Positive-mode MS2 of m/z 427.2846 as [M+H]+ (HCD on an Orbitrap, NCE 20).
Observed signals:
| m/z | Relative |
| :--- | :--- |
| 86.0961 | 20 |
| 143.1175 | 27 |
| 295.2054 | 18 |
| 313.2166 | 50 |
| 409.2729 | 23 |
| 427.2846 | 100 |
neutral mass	426.2770
precursor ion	C27H39O4+
formula	C27H38O4
class	Lipids and lipid-like molecules / Prenol lipids
name	(25R)-Spirost-4-ene-3,12-dione
smiles	CC1CCC2(OC1)OC1CC3C4CCC5=CC(=O)CCC5(C)C4CC(=O)C3(C)C1C2C
